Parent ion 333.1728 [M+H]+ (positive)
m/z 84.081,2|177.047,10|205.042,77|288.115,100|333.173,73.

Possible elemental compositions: C17H21FN4O2 (+2.0 ppm), C12H21F5N4O (+5.9 ppm), C15H20F4N4 (+9.4 ppm); 40 CHNOPSFCl formulas within 10 ppm
Formula: C17H21FN4O2
Structure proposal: CN(C)C(CNC(=O)Cn1cnc2ccc(F)cc2c1=O)C1CC1
Instrument: Bruker timsTOF Pro 2
Energy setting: 20 eV
CCS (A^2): 174.7
